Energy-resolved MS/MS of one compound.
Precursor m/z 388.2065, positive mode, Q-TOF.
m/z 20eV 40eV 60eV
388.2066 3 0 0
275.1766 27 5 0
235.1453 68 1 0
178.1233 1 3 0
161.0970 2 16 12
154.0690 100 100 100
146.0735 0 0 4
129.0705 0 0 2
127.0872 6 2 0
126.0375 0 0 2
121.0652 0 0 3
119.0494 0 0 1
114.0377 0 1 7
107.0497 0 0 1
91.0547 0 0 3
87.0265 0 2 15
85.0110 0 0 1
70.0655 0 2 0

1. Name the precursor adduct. [M+H]+
2. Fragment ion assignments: 275.1766 C16H23N2O2+; 235.1453 C13H19N2O2+; 161.0970 C11H13O+; 154.0690 C8H12NS+
3. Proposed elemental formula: C21H29N3O2S
4. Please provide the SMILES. COc1ccc(C2CCCN2C(=O)CNC(C)(C)c2nc(C)c(C)s2)cc1
